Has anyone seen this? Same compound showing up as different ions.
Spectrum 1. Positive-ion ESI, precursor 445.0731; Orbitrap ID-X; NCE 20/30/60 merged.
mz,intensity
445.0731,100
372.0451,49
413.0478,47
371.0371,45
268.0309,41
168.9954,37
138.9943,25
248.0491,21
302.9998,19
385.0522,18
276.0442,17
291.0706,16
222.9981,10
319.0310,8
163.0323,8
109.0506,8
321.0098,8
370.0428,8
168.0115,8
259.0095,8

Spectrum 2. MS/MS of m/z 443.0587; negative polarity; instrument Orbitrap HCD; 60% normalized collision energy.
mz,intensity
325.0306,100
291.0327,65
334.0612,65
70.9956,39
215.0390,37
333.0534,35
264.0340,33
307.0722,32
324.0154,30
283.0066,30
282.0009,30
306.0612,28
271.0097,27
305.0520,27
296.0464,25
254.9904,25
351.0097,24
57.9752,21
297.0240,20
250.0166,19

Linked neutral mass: 444.0658 from 445.0731 as [M+H]+, 444.0660 from 443.0587 as [M-H]-
Formula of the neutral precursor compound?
C20H17ClN4O4S
Determine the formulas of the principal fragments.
from the [M-H]- precursor, 351.0097 C17H8ClN4OS-; 297.0240 C17H5N4S-
Structure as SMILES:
COC(=O)CC1N=C(c2ccc(Cl)cc2)c2c(sc(C(=O)O)c2C)-n2c(C)nnc21
Which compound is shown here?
PROTAC BET-binding moiety 2
